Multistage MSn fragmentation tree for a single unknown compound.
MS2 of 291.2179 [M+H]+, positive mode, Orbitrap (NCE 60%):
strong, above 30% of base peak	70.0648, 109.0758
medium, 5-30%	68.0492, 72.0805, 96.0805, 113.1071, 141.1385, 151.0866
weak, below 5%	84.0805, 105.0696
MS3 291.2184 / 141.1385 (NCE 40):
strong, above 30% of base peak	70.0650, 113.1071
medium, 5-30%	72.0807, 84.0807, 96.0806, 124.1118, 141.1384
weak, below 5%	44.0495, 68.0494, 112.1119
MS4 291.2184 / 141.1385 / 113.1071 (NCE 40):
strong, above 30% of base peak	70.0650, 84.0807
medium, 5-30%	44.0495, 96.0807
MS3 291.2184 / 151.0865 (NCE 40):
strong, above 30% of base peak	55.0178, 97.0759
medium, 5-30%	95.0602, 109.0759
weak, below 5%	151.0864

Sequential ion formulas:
C16H27N4O+, minus C8H10N2O gives C8H17N2+, minus C2H4 gives C6H13N2+
C16H27N4O+, minus C8H16N2 gives C8H11N2O+
Give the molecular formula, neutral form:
C16H26N4O
Write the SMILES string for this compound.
Cc1n[nH]c(C)c1CCC(=O)N1CCC(N2CCCC2)C1
